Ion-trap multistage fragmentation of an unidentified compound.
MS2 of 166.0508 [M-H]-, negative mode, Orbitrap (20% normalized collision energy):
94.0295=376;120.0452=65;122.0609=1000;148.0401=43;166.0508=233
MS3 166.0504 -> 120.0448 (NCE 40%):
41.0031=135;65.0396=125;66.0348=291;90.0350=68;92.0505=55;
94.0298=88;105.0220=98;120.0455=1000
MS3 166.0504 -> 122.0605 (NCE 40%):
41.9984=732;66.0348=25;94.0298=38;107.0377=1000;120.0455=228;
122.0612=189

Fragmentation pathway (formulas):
C8H8NO3- -(CH2O2)-> C7H6NO-
C8H8NO3- -(CO2)-> C7H8NO-
Top-ranked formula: C8H9NO3
Enter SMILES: O=C(O)CCc1ccc(=O)[nH]c1
